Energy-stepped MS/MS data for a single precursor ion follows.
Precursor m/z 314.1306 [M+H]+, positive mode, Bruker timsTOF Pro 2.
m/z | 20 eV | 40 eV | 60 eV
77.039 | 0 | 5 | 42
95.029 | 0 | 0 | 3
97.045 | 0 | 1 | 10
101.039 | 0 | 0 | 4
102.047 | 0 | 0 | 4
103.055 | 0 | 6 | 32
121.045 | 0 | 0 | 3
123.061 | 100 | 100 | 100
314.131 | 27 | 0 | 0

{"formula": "C17H16FN3O2", "smiles": "COc1ccc(-c2nnc(NCc3ccc(F)c(C)c3)o2)cc1"}
